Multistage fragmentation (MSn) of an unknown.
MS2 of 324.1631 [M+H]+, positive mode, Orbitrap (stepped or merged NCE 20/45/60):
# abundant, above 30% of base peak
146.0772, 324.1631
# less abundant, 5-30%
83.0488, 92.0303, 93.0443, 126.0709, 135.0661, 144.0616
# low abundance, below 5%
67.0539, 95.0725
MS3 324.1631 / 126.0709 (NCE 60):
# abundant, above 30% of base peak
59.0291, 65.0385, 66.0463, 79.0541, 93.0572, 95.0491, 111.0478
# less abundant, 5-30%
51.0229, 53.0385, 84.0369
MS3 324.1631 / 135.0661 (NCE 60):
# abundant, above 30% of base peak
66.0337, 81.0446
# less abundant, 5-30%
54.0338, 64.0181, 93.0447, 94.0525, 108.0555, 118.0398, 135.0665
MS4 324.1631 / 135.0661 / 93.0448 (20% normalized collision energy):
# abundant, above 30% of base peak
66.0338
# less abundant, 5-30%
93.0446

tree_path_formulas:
C15H20F2N5O+, minus C8H11FN4O gives C7H9FN+
C15H20F2N5O+, minus C9H13F2NO gives C6H7N4+, minus CH2N2 gives C5H5N2+
Question: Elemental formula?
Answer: C15H19F2N5O
Question: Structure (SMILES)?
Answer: Cc1cncnc1-c1noc(CC2CCN(CC(F)F)CC2)n1
